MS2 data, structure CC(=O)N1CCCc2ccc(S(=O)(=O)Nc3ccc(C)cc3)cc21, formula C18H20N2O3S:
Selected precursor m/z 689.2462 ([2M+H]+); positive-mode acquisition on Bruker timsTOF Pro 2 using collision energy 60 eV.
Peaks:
106.0655, 11; 107.0731, 100; 174.0923, 11; 239.1559, 4
Collision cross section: 253.2
